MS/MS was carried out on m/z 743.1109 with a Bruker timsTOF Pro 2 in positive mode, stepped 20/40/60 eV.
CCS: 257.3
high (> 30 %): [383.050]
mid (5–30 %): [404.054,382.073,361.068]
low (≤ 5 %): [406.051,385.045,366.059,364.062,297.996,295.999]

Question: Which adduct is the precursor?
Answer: [2M+Na]+
Question: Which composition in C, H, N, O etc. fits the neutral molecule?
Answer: C17H16N2O3S2
Question: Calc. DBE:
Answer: 11
